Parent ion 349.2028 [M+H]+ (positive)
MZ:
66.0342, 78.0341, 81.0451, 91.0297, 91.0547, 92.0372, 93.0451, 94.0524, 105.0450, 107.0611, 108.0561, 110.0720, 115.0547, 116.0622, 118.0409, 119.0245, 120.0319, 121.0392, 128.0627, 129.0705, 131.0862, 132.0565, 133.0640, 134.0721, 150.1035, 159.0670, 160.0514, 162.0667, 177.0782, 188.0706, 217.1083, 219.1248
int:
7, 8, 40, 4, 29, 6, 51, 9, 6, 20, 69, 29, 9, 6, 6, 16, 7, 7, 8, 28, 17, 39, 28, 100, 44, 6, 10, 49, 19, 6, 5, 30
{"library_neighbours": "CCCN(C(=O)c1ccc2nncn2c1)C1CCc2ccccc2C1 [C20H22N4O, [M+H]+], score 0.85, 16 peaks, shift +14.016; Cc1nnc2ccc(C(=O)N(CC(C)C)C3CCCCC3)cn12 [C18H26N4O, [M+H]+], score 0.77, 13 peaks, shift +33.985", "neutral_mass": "348.1950", "formula": "C21H24N4O", "fragments": "219.1248 C11H15N4O+, 162.0667 C8H8N3O+, 134.0721 C7H8N3+, 132.0565 C7H6N3+, 91.0547 C7H7+", "groups": "amide; benzene ring; pyridine", "smiles": "CCCN(C(=O)c1ccc2nnc(C)n2c1)C1CCc2ccccc2C1", "instrument": "Bruker timsTOF Pro 2", "collision_energy": "60 eV", "ccs": "190.0"}
